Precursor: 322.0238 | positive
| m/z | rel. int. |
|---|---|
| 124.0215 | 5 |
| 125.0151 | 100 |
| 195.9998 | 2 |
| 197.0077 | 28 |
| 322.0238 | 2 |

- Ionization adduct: [M+H]+
- Composition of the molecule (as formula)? C14H12ClN3S2
- Annotate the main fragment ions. 197.0077 C7H7N3S2+, 125.0151 C7H6Cl+
- Are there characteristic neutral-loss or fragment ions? 125.0151 = chlorobenzyl
- What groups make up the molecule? thioether; benzene ring; thiophene; aryl chloride
- Output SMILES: Cn1c(SCc2ccccc2Cl)nnc1-c1cccs1
- Instrument: Orbitrap ID-X
- Which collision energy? NCE 45
